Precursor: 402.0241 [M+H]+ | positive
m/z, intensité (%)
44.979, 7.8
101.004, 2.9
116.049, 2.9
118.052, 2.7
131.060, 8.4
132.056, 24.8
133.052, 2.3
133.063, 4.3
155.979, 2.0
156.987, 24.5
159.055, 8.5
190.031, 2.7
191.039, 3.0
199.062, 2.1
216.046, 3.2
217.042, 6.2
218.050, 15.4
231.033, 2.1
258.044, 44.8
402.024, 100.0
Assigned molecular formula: C17H12ClN5OS2
What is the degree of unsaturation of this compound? 14
Suggested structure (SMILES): O=C(CSc1ccc(Cl)cc1)Nc1ccc(-c2nn3cnnc3s2)cc1
Which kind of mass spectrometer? Orbitrap ID-X
CE: stepped or merged NCE 20/45/60
